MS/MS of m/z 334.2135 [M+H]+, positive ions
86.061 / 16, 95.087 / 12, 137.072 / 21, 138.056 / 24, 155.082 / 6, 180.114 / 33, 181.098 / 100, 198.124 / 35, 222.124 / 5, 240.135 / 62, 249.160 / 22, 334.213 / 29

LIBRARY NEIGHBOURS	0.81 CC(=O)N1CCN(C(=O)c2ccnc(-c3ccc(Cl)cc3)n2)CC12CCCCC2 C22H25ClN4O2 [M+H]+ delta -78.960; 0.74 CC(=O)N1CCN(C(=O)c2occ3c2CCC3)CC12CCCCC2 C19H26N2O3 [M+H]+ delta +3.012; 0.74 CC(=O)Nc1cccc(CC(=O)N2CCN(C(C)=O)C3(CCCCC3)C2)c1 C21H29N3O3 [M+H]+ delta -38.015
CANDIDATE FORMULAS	C16H32NO4P (-2.0 ppm), C18H27N3O3 (+2.9 ppm), C18H27F4N (-5.2 ppm), C15H29ClFN5 (-10.0 ppm); 18 CHNOPSFCl formulas within 10 ppm
FORMULA	C18H27N3O3
SMILES	CC(=O)N1CCN(C(=O)c2cc(C(C)C)on2)CC12CCCCC2
INSTRUMENT	Bruker timsTOF Pro 2
COLLISION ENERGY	20/40/60 eV combined
CCS	182.0
